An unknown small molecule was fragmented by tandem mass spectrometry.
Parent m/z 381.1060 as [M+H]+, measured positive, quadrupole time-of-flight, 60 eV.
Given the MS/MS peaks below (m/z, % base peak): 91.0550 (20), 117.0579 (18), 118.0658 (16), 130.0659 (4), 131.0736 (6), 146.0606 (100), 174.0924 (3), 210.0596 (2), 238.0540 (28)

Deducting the [M+H]+ adduct from the precursor gives 381.1060 - 1.0073 = 380.0987 Da.
Considering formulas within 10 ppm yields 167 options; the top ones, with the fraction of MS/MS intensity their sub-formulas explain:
C13H21N2O9P +0.7 ppm, 100%
C16H12N8O4 +1.5 ppm, 100%
C16H20N4O3S2 +2.7 ppm, 100%
Fragments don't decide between C16H20N4O3S2 and C16H12N8O4 here. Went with C16H20N4O3S2 (+2.7 ppm, RDBE 9).
MS2 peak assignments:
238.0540 C11H12NO3S+, loss of C5H9N3S
146.0606 C9H8NO+, loss of C7H13N3O2S2
131.0736 C9H9N+, loss of C7H12N3O3S2
130.0659 C9H8N+, loss of C7H13N3O3S2
118.0658 C8H8N+, loss of C8H13N3O3S2
117.0579 C8H7N+, loss of C8H14N3O3S2
91.0550 C7H7+, loss of C9H14N4O3S2
Cleavage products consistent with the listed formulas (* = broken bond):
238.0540 *C(=O)c1ccc(N2CCCS2(=O)=O)cc1C
91.0550 *c1ccc(*)c(C)c1
Formula C16H20N4O3S2 - structure c1c(N2CCCS2(=O)=O)ccc(C(=O)Nc2nnc(C(C)C)s2)c1C.
